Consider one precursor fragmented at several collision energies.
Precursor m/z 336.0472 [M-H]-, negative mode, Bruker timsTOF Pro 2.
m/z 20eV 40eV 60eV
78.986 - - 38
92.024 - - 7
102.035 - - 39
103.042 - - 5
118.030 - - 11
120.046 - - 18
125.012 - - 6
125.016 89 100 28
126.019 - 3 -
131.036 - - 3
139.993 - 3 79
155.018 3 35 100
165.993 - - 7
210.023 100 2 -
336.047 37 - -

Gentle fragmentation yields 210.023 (C9H8NO3S-) as the main ion, while stronger fragmentation makes 155.018 (C7H7O2S-) the main ion.
- Major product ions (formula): 210.023 C9H8NO3S-; 155.018 C7H7O2S-; 125.016 C7H6Cl-; 102.035 C7H4N-; 78.986 CH3O2S-
- What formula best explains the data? C16H16ClNO3S
- Please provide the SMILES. CS(=O)(=O)c1ccc(CNC(=O)Cc2ccc(Cl)cc2)cc1
